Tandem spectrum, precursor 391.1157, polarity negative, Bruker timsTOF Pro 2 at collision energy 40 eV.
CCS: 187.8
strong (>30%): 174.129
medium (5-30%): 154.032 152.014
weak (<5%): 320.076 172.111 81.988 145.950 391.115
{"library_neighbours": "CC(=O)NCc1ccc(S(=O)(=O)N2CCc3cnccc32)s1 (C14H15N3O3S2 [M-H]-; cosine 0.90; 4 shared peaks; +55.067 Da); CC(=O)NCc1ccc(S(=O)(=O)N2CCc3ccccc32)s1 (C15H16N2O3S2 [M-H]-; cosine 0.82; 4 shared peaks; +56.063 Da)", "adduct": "[M-H]-", "neutral_mass": "392.1228", "formula": "C19H24N2O3S2", "fragments": "174.129 C12H16N-; 154.032 C7H8NOS-; 145.950 C4H2O2S2-; 81.988 C4H2S-", "smiles": "CC(C)(C)c1ccc2c(c1)CCN2S(=O)(=O)c1ccc(CNC(C)=O)s1", "name": "N-({5-[(5-tert-butyl-2,3-dihydro-1H-indol-1-yl)sulfonyl]thiophen-2-yl}methyl)acetamide"}
